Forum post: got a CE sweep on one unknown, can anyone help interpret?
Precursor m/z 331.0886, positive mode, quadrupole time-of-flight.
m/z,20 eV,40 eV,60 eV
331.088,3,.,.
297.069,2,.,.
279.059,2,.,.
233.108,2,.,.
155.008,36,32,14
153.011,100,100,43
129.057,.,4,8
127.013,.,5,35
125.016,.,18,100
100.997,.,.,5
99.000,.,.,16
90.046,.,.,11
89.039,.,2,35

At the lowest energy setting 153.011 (C8H6ClO+) is the base peak; at the highest, 125.016 (C7H6Cl+) is.
adduct: [M+H]+
fragments: 153.011 C8H6ClO+, 125.016 C7H6Cl+, 90.046 C7H6+, 89.039 C7H5+
formula: C14H19ClN2O3S
smiles: Cc1ccc(C(=O)N(CCNS(C)(=O)=O)C2CC2)c(Cl)c1
